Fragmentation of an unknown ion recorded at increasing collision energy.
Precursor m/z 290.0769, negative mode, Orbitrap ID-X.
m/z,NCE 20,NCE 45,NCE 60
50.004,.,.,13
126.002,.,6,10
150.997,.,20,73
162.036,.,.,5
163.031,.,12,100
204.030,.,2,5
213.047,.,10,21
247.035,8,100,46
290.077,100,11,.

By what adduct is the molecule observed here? [M-H]-. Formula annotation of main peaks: 247.035 C12H8FN2OS-, 150.997 C6H3N2OS-. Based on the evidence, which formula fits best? C14H14FN3OS. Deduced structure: CN1CCc2nc(NC(=O)c3cccc(F)c3)sc2C1. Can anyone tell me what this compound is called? 3-FLUORO-N-{5-METHYL-4H,5H,6H,7H-[1,3]THIAZOLO[5,4-C]PYRIDIN-2-YL}BENZAMIDE.
